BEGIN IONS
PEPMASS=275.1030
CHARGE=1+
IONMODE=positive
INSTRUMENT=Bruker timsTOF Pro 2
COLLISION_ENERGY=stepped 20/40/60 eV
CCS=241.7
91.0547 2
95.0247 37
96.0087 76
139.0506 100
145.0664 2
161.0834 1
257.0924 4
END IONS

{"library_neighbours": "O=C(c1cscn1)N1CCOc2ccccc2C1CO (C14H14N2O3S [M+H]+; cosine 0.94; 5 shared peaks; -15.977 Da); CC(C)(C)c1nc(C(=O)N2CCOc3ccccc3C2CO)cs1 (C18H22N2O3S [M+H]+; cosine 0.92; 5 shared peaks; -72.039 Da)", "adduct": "[M+H]+", "neutral_mass": "274.0954", "candidate_formulas": "C14H14N2O4 (+1.3 ppm), C7H11F5N6 (-3.0 ppm), C11H18ClF3O2 (+3.6 ppm), C10H21F2O2PS (-3.9 ppm), C17H13F3 (-4.4 ppm); 33 CHNOPSFCl formulas within 10 ppm", "formula": "C14H14N2O4", "fragments": "139.0506 C6H7N2O2+, 96.0087 C4H2NO2+, 95.0247 C4H3N2O+", "diagnostic_ions": "91.0547 = benzyl/tropylium", "smiles": "O=C(c1cocn1)N1CCOc2ccccc2C1CO"}
